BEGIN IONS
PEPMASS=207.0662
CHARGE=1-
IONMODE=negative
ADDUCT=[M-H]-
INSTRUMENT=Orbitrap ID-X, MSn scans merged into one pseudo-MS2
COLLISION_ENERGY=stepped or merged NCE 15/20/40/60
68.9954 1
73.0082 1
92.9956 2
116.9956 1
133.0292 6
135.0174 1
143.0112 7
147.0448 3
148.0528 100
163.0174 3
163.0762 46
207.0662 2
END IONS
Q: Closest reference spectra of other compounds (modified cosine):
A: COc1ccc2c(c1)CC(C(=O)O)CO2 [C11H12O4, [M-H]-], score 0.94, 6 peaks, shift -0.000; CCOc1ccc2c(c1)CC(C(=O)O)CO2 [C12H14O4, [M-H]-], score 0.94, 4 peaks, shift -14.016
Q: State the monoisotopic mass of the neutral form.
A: 208.0736
Q: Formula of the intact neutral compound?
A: C11H12O4
Q: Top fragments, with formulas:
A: 163.0762 C10H11O2-, 148.0528 C9H8O2-, 133.0292 C8H5O2-
Q: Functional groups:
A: carboxylic acid, methoxy, benzene ring
Q: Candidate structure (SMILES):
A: c1(OC)cccc2c1OCC(C(=O)O)C2
